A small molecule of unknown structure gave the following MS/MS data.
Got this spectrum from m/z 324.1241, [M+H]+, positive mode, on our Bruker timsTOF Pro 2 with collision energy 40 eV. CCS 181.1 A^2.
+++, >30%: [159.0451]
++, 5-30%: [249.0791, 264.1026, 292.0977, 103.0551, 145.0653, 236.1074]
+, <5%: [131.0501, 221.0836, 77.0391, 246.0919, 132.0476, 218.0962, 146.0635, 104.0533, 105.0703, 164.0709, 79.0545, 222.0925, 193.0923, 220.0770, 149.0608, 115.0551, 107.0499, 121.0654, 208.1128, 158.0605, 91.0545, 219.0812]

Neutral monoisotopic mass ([M+H]+): 324.1241 - 1.0073 = 323.1168 Da
Mass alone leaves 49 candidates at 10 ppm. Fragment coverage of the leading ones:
C12H17N7O2S +1.2 ppm, 91%
C19H17NO4 +3.3 ppm, 96%
C9H15F2N7O4 +4.5 ppm, 94%
C13H18N5O3P +6.5 ppm, 93%
C14H15F2N5O2 -7.9 ppm, 90%
Scoring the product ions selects C19H17NO4 (mass error +3.3 ppm, RDBE 12).
Fragments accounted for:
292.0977 C18H14NO3+, loss of methanol (CH4O)
264.1026 C17H14NO2+, loss of C2H4O2
249.0791 C16H11NO2+, loss of C3H7O2
159.0451 C10H7O2+, loss of C9H11NO2
103.0551 C8H7+, loss of C11H11NO4
Formula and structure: C19H17NO4; c1ccc2c(C)c(C(=O)Nc3cc(C(=O)OC)ccc3C)oc2c1
